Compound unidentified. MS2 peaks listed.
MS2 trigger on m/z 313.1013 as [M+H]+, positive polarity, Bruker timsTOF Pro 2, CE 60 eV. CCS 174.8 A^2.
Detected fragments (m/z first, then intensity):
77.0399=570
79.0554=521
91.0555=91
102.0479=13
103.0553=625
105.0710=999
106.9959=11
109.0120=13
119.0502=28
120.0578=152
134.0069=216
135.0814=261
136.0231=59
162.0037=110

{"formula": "C17H16N2O2S", "name": "N-[1-(2-methoxyphenyl)ethyl]-1,3-benzothiazole-6-carboxamide", "smiles": "COc1ccccc1C(C)NC(=O)c1ccc2ncsc2c1"}
